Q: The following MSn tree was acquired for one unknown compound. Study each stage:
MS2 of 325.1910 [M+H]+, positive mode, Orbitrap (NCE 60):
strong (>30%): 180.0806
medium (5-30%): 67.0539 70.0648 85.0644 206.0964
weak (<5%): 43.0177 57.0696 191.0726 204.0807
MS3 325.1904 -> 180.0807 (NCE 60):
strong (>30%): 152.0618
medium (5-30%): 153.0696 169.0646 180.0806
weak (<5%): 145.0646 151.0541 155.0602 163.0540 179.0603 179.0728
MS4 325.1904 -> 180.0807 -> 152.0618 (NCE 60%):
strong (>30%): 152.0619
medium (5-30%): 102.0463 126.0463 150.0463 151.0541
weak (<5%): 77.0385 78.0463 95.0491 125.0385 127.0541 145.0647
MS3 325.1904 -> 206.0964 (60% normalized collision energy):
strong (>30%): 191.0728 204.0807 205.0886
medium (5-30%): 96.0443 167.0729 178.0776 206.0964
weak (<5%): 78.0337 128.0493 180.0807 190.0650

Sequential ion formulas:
C20H25N2O2+ -(C7H15NO2)-> C13H10N+ -(CH2N)-> C12H8+
C20H25N2O2+ -(C5H13NO2)-> C15H12N+
Formula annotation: C20H24N2O2. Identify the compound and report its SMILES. OC(CNCC1CCCO1)Cn1c2ccccc2c2ccccc21. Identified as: 1-(9H-carbazol-9-yl)-3-[(tetrahydro-2-furanylmethyl)amino]-2-propanol.
